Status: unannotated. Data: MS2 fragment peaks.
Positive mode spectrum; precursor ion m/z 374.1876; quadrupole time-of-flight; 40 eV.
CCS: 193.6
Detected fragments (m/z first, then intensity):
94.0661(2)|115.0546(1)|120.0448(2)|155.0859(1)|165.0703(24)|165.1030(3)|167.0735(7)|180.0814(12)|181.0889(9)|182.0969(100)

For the [M+H]+ case the neutral comes to 374.1876 - 1.0073 = 373.1803 Da.
Mass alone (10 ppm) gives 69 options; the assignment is C23H23N3O2, error +3.5 ppm, RDBE 14.
Formulas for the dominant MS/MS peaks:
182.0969 C13H12N+, loss of C10H12N2O2
181.0889 C13H11N+, loss of C10H13N2O2
180.0814 C13H10N+, loss of C10H14N2O2
167.0735 C12H9N+, loss of C11H15N2O2
165.0703 C13H9+, loss of C10H15N3O2
Substructure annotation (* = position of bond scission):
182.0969 *CNc1ccccc1-c1ccccc1
181.0889 *CNc1ccccc1-c1ccccc1
180.0814 *CNc1ccccc1-c1ccccc1
167.0735 *Nc1ccccc1-c1ccccc1
In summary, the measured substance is CCNC(=O)c1cccc(NC(=O)CNc2ccccc2-c2ccccc2)c1, of composition C23H23N3O2.
